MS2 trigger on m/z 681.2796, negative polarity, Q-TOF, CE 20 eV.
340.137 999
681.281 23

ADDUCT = [2M-H]-
FORMULA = C17H21F2NO4
PRECURSOR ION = C34H41F4N2O8-
